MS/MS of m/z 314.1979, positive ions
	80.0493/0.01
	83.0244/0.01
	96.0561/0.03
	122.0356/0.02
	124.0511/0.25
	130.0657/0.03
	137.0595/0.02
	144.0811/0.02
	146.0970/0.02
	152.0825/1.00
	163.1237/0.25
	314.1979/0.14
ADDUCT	[M+H]+
NEUTRAL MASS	313.1903
FORMULA	C17H23N5O
FRAGMENTS	163.1237 C10H15N2+, 152.0825 C7H10N3O+, 124.0511 C5H6N3O+
SMILES	CCc1cc(NC(=O)N2CCC(c3ccncc3)CC2)n(C)n1
INSTRUMENT	Bruker timsTOF Pro 2
COLLISION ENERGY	stepped 20/40/60 eV
CCS	186.3
